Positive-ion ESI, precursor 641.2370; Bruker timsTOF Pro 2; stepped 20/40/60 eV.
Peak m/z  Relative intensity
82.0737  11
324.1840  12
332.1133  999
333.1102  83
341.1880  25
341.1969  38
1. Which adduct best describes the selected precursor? [2M+Na]+
2. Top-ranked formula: C16H15N5O2
